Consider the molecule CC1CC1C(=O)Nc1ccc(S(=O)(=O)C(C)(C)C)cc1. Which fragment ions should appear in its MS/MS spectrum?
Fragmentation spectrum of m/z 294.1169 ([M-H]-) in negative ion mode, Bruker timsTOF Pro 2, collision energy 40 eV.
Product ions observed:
abundant (30-100%): [173.0847]
less abundant (5-30%): [91.0421	189.0797]
low abundance (0-5%): [92.0487	107.0370	118.0294	134.0245]
CCS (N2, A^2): 198.3
